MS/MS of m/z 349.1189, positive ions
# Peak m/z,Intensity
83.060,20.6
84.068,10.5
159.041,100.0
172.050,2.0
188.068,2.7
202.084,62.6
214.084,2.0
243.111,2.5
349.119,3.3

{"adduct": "[M+H]+", "candidate_formulas": "C15H19F3N2O2S (-0.9 ppm), C11H25ClN2O6S (-1.6 ppm), C13H26Cl2O6 (+2.8 ppm), C10H14F2N8O4 (+2.9 ppm); 47 CHNOPSFCl formulas within 5 ppm", "formula": "C15H19F3N2O2S", "smiles": "O=S(=O)(C1CC1)N1CCN(Cc2cccc(C(F)(F)F)c2)CC1", "instrument": "Orbitrap ID-X", "collision_energy": "45% (normalized)"}
